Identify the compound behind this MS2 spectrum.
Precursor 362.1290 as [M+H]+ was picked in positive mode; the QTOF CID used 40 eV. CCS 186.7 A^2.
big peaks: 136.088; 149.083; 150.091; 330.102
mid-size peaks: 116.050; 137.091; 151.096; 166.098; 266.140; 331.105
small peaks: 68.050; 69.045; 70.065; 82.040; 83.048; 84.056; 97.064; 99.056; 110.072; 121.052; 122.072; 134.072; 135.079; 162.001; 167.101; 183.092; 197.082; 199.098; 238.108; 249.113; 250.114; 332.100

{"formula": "C16H19N5O3S", "smiles": "COCc1nc2n(n1)CCCC2NS(=O)(=O)c1ccc(C#N)cc1C"}
